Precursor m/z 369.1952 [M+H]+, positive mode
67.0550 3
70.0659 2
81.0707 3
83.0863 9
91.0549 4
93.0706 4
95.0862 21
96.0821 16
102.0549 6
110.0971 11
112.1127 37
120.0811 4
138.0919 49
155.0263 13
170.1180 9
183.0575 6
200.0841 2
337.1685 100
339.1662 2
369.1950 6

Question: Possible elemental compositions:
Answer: C10H22F6N8 (+2.1 ppm), C17H25F5N2O (-2.1 ppm), C19H29ClN2O3 (+3.4 ppm), C22H25FN2O2 (-5.7 ppm), C24H29ClO (-7.5 ppm); 55 CHNOPSFCl formulas within 10 ppm
Question: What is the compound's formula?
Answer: C19H29ClN2O3
Question: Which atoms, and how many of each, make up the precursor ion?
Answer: C19H30ClN2O3+
Question: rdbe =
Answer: 6
Question: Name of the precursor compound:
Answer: N-[2-(5-chloro-2-ethoxyphenyl)ethyl]-4-methoxy-4-methylazepane-1-carboxamide
Question: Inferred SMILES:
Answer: CCOc1ccc(Cl)cc1CCNC(=O)N1CCCC(C)(OC)CC1
Question: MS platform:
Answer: Bruker timsTOF Pro 2
Question: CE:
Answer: 20/40/60 eV combined
Question: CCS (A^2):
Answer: 183.8
